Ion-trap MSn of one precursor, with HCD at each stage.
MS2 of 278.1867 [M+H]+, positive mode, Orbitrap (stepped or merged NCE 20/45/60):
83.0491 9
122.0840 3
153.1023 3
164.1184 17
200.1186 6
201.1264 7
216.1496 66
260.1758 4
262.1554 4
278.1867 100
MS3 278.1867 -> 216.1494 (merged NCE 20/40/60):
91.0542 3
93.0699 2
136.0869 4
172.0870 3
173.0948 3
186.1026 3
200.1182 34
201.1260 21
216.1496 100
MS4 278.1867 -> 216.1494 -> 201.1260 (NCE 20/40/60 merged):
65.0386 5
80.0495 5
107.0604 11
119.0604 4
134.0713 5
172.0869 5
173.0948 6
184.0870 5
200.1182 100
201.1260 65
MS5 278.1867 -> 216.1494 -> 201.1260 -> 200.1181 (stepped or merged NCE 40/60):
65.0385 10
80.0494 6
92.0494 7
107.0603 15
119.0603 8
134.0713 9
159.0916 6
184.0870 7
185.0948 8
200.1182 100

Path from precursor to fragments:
C15H24N3O2+ -(C2H6O2)-> C13H18N3+ -(CH3)-> C12H15N3+ -(H)-> C12H14N3+
What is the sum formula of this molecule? C15H23N3O2. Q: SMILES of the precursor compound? c1c(C)nc(N2CCC(CC(=O)O)CC2)nc1C(C)C.
